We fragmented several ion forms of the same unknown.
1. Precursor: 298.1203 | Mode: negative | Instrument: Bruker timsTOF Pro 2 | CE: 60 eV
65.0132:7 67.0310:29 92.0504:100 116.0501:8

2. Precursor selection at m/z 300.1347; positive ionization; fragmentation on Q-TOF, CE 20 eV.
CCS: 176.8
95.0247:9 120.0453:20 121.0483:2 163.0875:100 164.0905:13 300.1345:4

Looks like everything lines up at 299.1276 from 298.1203 as [M-H]-; 299.1274 from 300.1347 as [M+H]+ neutral.
Formula: C16H17N3O3
Fragments: from the [M+H]+ precursor, 163.0875 C9H11N2O+, 120.0453 C7H6NO+, 95.0247 C4H3N2O+
Smiles: O=C(O)c1cccc(NC(=O)c2ccn(C3CCCC3)n2)c1
Name: 3-(1-cyclopentyl-1H-pyrazole-3-amido)benzoic acid
